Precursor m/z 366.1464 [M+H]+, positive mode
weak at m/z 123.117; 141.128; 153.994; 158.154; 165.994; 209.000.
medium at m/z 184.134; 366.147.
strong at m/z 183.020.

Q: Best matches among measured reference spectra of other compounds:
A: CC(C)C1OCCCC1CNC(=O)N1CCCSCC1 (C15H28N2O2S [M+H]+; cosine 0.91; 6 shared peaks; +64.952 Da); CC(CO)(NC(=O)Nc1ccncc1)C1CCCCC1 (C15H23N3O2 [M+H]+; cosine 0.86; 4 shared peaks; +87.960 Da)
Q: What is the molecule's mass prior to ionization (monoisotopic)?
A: 365.1385
Q: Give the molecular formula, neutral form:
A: C15H22F3N3O2S
Q: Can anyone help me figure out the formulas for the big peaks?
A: 184.134 C10H18NO2+; 183.020 C5H6F3N2S+; 165.994 C5H3F3NS+
Q: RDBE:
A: 5
Q: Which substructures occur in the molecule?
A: urea; thiazole; trifluoromethyl
Q: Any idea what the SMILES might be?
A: CC(C)C1OCCCC1CNC(=O)NCc1nc(C(F)(F)F)cs1
Q: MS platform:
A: Bruker timsTOF Pro 2
Q: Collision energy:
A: 20 eV
Q: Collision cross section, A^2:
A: 176.8
